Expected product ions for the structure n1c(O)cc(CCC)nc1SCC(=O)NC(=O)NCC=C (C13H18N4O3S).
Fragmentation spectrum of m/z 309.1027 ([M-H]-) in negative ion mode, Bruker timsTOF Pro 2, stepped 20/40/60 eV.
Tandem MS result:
- INTENSE: 152.0831 / 183.0603 [C8H11N2OS-] / 209.0393 [C9H9N2O2S-] / 226.0659 [C9H12N3O2S-]
- MODERATE: 110.0616 / 135.0570 [C7H7N2O-] / 137.0723 [C7H9N2O-] / 181.0442 [C8H9N2OS-]
